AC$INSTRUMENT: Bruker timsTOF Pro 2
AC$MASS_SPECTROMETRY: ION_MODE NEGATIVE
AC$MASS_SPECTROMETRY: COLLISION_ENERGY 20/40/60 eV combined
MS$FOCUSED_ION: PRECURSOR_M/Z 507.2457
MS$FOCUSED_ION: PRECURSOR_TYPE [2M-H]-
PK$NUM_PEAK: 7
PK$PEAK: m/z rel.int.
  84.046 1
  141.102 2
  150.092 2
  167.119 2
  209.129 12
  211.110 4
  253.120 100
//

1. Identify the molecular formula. C12H18N2O4
2. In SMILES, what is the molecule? CC(=O)NC1CCCN(C(=O)C2CC2C(=O)O)C1
